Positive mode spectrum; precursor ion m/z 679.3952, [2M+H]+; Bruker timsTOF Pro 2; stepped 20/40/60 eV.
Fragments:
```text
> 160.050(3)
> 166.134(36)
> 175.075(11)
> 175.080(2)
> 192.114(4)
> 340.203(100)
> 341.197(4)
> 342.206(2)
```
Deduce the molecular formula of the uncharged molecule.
C20H25N3O2
Looking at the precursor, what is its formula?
C40H51N6O4+
What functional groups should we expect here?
amide, methoxy, benzene ring, piperidine, pyrazole
Report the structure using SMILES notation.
COc1ccccc1C1CC1C(=O)N1CCCC(c2cc(C)[nH]n2)C1
Any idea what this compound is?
1-[2-(2-methoxyphenyl)cyclopropanecarbonyl]-3-(5-methyl-1H-pyrazol-3-yl)piperidine
